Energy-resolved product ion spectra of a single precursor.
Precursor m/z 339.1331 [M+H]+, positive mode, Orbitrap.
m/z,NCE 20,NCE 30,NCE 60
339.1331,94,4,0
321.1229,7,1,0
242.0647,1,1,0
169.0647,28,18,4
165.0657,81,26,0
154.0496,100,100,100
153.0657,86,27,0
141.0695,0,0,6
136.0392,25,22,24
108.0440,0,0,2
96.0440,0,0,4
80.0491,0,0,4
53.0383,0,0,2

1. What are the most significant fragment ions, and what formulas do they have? 169.0647 C12H9O+, 165.0657 C8H9N2O2+, 154.0496 C7H8NO3+, 153.0657 C7H9N2O2+, 136.0392 C7H6NO2+
2. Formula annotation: C19H18N2O4
3. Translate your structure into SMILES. Cn1cccc(C(=O)N2CCC3(CC2)OC(=O)c2ccccc23)c1=O
